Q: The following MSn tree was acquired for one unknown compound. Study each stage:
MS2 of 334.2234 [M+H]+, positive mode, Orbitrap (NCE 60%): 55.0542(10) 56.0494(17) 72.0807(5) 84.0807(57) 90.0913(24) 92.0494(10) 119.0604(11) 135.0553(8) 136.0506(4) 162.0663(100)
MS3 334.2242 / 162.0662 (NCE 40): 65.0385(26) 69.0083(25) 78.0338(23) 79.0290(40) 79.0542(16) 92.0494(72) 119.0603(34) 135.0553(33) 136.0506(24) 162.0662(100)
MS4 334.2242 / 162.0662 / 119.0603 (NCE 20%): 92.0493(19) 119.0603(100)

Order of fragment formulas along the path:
C17H28N5O2+, minus C9H20N2O gives C8H8N3O+, minus CHNO gives C7H7N2+
1. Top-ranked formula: C17H27N5O2
2. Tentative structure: CN(CCCO)C1CCN(C(=O)Nc2ccc(C3CC3)nn2)CC1
